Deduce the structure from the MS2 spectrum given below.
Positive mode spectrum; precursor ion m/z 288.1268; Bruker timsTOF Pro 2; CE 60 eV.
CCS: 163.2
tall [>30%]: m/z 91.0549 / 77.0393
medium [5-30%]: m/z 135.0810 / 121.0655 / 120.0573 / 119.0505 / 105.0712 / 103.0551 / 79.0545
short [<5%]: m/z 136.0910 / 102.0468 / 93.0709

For [M+H]+ the neutral molecule weighs 288.1268 - 1.0073 = 287.1195.
Accurate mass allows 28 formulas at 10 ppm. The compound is C13H21NO4S (+1.4 ppm, 4 rings plus double bonds).
Which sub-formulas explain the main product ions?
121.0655 C8H9O+, loss of C5H13NO3S
120.0573 C8H8O+, loss of C5H14NO3S
119.0505 C8H7O+, loss of C5H15NO3S
105.0712 C8H9+, loss of C5H13NO4S
103.0551 C8H7+, loss of C5H15NO4S
91.0549 C7H7+, loss of C6H15NO4S
77.0393 C6H5+, loss of C7H17NO4S; phenyl
These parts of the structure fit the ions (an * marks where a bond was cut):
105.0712 *c1cc(*)c(C)cc1C
103.0551 *c1cc(*)c(C)cc1C
In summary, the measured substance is CCC(CO)NS(=O)(=O)c1cc(OC)c(C)cc1C, of composition C13H21NO4S.
